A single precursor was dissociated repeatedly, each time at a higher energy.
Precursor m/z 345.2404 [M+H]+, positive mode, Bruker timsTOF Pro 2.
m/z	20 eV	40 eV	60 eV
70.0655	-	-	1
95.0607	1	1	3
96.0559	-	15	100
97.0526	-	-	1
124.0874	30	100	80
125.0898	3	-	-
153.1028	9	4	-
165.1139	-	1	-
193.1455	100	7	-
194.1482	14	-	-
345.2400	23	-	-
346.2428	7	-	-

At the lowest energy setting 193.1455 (C10H17N4+) is the base peak; at the highest, 96.0559 (C4H6N3+) is.
Q: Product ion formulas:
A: 193.1455 C10H17N4+; 124.0874 C6H10N3+; 96.0559 C4H6N3+
Q: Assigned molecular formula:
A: C18H28N6O
Q: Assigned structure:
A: CCn1nc(C)c(CN2CCC(Oc3ccnc(CN(C)C)c3)C2)n1
